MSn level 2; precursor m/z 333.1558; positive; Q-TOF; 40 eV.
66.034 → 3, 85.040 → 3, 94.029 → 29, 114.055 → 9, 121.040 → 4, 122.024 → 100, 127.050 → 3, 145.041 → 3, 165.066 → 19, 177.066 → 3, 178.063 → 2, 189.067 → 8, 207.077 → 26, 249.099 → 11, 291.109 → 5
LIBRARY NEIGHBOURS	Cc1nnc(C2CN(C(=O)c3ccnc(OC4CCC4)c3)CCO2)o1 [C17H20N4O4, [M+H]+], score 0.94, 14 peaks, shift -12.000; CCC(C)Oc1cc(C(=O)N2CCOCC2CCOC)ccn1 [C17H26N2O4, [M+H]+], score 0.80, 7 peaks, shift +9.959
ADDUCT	[M+H]+
CANDIDATE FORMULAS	C16H20N4O4 (+0.2 ppm), C14H22F2N4OS (+0.9 ppm), C10H26Cl2N6O2 (-2.7 ppm), C9H25FN6O2S2 (+6.3 ppm), C11H26F2N4OS2 (-9.3 ppm); 49 CHNOPSFCl formulas within 10 ppm
FORMULA	C16H20N4O4
SMILES	Cc1nnc(C2CN(C(=O)c3ccnc(OC(C)C)c3)CCO2)o1
